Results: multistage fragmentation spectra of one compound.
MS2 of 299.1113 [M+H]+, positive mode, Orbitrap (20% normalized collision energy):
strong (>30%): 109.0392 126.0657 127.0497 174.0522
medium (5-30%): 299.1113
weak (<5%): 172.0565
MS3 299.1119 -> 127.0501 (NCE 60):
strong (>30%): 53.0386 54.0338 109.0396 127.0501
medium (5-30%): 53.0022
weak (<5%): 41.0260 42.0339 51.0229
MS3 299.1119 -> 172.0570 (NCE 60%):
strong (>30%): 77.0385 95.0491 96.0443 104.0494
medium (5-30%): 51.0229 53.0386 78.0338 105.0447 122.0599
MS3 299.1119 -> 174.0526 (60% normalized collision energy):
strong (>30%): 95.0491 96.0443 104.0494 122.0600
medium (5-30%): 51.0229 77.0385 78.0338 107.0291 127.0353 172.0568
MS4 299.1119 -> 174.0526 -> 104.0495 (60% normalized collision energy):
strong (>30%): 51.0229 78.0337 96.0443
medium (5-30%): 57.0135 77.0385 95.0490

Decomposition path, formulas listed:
C13H14F3N4O+ -(C5H7N3O)-> C8H7F3N+ -(CHF3)-> C7H6N+
Question: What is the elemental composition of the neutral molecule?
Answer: C13H13F3N4O
Question: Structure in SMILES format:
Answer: Cc1cc(C(=O)NC(C)c2ccc(C(F)(F)F)nc2)n[nH]1
